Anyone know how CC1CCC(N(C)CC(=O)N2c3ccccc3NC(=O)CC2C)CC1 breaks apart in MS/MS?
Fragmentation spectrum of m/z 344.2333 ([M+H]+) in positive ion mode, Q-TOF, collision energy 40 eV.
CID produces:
**+++ [>30%]** 135.0921 [C8H11N2+], 140.1441 [C9H18N+], 177.1033 [C10H13N2O+]
**++ [5-30%]** 97.1017 [C7H13+], 112.0762 [C6H10NO+], 119.0615 [C7H7N2+], 159.0922 [C10H11N2+], 248.1411 [C13H18N3O2+]
**+ [<5%]** 140.0714 [C7H10NO2+], 157.0769 [C10H9N2+], 162.1031 [C9H12N3+], 175.0873 [C10H11N2O+], 205.0986 [C11H13N2O2+]
Collision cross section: 184.4
